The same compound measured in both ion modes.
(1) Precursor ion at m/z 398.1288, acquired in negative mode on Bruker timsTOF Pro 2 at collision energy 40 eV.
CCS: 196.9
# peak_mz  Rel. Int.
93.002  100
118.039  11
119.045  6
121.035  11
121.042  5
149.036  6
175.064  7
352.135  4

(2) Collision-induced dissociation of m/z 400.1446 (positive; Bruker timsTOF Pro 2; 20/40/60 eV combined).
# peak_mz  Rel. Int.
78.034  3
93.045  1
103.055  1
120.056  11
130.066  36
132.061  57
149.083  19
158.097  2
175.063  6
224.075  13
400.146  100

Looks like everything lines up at 399.1361 from 398.1288 as [M-H]-; 399.1373 from 400.1446 as [M+H]+ neutral.
- Neutral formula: C19H21N5O3S
- Interpreted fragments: from the [M+H]+ precursor, 224.075 C11H14NO2S+, 175.063 C8H7N4O+, 149.083 C7H9N4+, 130.066 C9H8N+, 120.056 C6H6N3+
- Annotated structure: CCS(=O)(=O)N1Cc2ccccc2CC1C(=O)NCc1nnc2ccccn12
